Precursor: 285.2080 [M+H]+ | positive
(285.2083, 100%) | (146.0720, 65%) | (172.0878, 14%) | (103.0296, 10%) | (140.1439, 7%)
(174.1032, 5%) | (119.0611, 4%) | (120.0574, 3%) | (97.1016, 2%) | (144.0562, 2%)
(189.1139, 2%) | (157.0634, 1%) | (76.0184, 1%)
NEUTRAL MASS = 284.2001
CANDIDATE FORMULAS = C17H24N4 (+2.2 ppm), C7H22F2N10 (+3.6 ppm), C14H28N4S (-9.7 ppm); 7 CHNOPSFCl formulas within 10 ppm
FORMULA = C17H24N4
SMILES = N#Cc1ccnc(N2CCN(CC3CCCCC3)CC2)c1
INSTRUMENT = Bruker timsTOF Pro 2
COLLISION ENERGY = stepped 20/40/60 eV
CCS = 178.7
